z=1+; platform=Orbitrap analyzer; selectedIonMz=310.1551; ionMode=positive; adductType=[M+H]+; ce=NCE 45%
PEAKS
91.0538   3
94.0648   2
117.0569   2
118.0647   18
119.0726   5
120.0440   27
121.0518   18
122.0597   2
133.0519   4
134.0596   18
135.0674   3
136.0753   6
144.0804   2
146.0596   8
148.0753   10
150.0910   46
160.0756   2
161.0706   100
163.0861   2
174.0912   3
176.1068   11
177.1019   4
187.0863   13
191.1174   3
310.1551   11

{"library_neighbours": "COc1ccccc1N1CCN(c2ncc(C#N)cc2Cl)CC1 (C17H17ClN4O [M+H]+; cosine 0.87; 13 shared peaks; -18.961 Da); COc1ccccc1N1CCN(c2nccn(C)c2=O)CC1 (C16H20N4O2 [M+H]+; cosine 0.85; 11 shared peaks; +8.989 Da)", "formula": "C18H19N3O2", "fragments": "187.0863 C11H11N2O+; 176.1068 C11H14NO+; 161.0706 C9H9N2O+; 150.0910 C9H12NO+; 134.0596 C8H8NO+; 121.0518 C7H7NO+; 120.0440 C7H6NO+; 118.0647 C8H8N+", "groups": "methoxy, aniline nitrogen, benzene ring, piperazine", "smiles": "COc1ccccc1N1CCN(c2nc3ccccc3o2)CC1"}
